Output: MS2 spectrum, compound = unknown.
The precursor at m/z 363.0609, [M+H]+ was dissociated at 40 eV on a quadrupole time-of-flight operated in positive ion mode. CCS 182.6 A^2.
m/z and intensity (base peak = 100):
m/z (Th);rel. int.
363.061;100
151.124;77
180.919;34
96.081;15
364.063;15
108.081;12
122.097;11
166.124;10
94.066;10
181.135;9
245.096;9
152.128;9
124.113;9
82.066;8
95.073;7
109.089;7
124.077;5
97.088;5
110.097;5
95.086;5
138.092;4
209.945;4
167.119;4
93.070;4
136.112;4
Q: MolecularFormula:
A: C14H19ClN2O3S2
Q: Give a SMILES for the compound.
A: O=S(=O)(c1sccc1Cl)N1CC2(CCNCC2)C2COCC21
